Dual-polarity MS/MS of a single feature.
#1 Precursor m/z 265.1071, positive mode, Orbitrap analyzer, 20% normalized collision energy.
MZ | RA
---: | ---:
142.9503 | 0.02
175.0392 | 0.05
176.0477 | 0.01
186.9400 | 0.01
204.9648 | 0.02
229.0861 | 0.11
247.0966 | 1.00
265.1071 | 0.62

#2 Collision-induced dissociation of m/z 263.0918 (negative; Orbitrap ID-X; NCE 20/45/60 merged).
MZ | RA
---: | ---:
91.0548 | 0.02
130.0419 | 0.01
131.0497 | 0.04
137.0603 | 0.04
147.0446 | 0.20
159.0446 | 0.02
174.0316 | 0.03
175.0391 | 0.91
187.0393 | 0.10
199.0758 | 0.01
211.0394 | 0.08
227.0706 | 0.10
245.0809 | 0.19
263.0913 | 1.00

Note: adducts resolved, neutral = 264.0998 from 265.1071 as [M+H]+, 264.0991 from 263.0918 as [M-H]-.
Q: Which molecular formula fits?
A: C14H16O5
Q: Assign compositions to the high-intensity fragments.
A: from the [M+H]+ precursor, 247.0966 C14H15O4+; 229.0861 C14H13O3+; 175.0392 C10H7O3+
Q: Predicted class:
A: Coumarins and derivatives
Q: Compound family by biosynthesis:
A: Shikimates and Phenylpropanoids / Coumarins / Simple coumarins
Q: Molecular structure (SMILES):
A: CC(C)(O)C(O)Cc1cc2ccc(=O)oc2cc1O
Q: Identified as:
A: (+)-Peusedanol
